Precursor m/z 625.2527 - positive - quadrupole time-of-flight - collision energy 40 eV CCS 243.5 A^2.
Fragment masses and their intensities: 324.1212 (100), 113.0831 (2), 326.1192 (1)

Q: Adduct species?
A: [2M+Na]+
Q: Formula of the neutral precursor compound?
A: C17H19NO4
Q: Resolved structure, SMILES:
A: CCc1oc(C(=O)N(C)c2ccccc2C(=O)OC)cc1C
